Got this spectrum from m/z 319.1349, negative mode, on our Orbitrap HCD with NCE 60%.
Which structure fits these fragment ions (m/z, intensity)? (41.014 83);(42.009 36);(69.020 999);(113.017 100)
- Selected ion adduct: [M-H]-
- Computed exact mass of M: 320.1419
- Formulas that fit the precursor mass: C14H20N6OS (+0.8 ppm), C13H24F4O2S (-3.6 ppm), C19H22F2S (+3.6 ppm); 25 CHNOPSFCl formulas within 5 ppm
- Which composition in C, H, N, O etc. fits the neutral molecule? C14H20N6OS
- From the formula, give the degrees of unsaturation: 8
- Functional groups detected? amide, thiazole
- Resolved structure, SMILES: C1CCCCC1(CC(=O)Nc1ncc(C)s1)Cn1cnnn1
